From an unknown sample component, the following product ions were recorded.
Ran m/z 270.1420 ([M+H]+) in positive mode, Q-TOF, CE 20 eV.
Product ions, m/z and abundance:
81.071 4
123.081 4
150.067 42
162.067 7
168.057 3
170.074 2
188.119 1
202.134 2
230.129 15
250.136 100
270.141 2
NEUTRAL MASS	269.1340
FRAGMENTS	250.136 C13H17FN3O+; 230.129 C13H16N3O+; 162.067 C8H8N3O+; 150.067 C7H8N3O+; 81.071 C6H9+
NEUTRAL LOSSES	FH (hydrogen fluoride) to 250.136
FORMULA	C13H17F2N3O
RDBE	6
SMILES	Cc1[nH]nc(C(F)F)c1NC(=O)C1C2CCCCC21
NAME	N-[3-(difluoromethyl)-5-methyl-1H-pyrazol-4-yl]bicyclo[4.1.0]heptane-7-carboxamide
